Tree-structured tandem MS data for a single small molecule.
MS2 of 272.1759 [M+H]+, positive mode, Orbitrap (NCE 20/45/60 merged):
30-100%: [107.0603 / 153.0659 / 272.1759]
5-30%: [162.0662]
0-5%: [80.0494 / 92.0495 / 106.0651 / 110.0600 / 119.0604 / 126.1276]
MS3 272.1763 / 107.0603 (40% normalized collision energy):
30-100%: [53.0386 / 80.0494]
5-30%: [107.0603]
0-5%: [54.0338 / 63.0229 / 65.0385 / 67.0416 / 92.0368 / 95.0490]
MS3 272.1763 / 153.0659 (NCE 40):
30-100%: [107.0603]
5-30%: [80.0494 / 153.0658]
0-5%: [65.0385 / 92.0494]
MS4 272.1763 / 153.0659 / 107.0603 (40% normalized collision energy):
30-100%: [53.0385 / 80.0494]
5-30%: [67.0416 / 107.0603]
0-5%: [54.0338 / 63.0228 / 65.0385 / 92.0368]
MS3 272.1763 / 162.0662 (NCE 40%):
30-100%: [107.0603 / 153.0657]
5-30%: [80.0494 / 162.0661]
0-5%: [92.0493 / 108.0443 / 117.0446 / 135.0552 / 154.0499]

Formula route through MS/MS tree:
C16H22N3O+, minus C8H14 gives C8H8N3O+
1. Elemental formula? C16H21N3O
2. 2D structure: CC1(C)CCC(NC(=O)c2ccc3cncn3c2)CC1
